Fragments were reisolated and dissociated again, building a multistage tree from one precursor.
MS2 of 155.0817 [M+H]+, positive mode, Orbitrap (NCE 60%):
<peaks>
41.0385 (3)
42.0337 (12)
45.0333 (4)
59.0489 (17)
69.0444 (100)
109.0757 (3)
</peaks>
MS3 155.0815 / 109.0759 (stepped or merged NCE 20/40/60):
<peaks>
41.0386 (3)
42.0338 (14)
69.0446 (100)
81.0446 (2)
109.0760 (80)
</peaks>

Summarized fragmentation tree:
C7H11N2O2+, minus CH2O2 gives C6H9N2+
FORMULA: C7H10N2O2
SMILES: CC(C)(C(=O)O)n1cccn1
